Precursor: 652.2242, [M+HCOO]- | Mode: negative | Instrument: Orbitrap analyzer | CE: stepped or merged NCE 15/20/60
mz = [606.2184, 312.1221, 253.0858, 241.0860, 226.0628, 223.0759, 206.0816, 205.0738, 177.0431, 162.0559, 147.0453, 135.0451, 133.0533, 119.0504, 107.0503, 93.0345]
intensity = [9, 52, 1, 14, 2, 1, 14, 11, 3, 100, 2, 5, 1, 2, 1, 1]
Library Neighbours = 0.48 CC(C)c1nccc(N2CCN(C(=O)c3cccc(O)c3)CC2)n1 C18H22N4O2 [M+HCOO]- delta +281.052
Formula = C29H37NO13
Groups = amide, phenol, alcohol, glycoside, benzene ring
Smiles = CC(=O)N1CCc2ccc(O)c(OC3OC(COC4OCC(O)(CO)C4O)C(O)C(O)C3O)c2C1Cc1ccc(O)cc1
